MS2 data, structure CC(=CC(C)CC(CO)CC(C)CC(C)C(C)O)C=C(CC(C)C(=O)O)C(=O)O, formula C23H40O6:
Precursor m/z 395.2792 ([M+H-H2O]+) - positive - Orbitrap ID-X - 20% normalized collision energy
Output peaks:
large: m/z 177.1638 [C13H21+]	341.2477 [C23H33O2+]	359.2580 [C23H35O3+]
medium: m/z 109.1007 [C8H13+]	137.1324 [C10H17+]	161.0956 [C11H13O+]	313.2533 [C22H33O+]
